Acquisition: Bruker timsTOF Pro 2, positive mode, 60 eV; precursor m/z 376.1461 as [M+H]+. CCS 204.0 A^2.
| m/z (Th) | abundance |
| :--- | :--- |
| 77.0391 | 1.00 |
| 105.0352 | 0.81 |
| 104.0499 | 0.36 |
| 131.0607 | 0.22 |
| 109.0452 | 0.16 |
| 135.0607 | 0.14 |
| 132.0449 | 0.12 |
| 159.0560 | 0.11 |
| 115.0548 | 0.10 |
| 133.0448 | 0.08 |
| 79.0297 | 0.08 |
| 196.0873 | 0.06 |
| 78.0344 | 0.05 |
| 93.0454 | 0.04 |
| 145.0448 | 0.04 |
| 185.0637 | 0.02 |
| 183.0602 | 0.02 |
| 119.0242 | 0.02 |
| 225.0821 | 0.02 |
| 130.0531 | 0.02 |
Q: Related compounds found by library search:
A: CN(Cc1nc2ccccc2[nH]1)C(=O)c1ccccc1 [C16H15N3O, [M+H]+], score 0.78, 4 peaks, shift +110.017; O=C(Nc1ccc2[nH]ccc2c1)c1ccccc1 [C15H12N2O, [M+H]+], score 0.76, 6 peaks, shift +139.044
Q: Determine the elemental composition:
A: C22H18FN3O2
Q: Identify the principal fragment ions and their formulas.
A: 135.0607 C9H8F+; 131.0607 C8H7N2+; 109.0452 C7H6F+; 104.0499 C7H6N+; 77.0391 C6H5+
Q: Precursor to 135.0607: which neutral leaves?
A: C13H11N3O2
Q: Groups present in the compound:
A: amide; benzene ring; pyridine; aryl fluoride
Q: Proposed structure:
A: O=C(Nc1ccc(NC(=O)C2CC2c2ccc(F)cc2)cn1)c1ccccc1
Q: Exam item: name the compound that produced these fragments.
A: N-{5-[(1R,2R)-2-(4-fluorophenyl)cyclopropaneamido]pyridin-2-yl}benzamide
